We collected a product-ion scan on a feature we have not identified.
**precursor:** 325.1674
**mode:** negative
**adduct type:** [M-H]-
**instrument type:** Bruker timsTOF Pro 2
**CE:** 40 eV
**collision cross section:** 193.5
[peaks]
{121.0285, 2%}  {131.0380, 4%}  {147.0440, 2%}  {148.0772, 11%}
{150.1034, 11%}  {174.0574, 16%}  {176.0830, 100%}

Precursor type [M-H]-; M(neutral) = 325.1674 + 1.0073 = 326.1747 Da.
formula_candidates=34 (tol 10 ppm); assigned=C18H22N4O2; error=+1.2 ppm; rdbe=10
With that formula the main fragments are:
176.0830 C9H10N3O-, loss of C9H11NO
174.0574 C10H8NO2-, loss of C8H13N3
150.1034 C8H12N3-, loss of C10H9NO2
148.0772 C9H10NO-, loss of C9H11N3O
Substructure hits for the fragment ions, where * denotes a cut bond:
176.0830 *C(=O)Nc1cc(C2CCCC2)[nH]n1
174.0574 *C(=O)Cc1ccc(NC(C)=O)cc1
150.1034 *Nc1cc(C2CCCC2)[nH]n1
148.0772 *Cc1ccc(NC(C)=O)cc1
What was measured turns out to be CC(=O)Nc1ccc(CC(=O)Nc2cc(C3CCCC3)[nH]n2)cc1, i.e. C18H22N4O2.
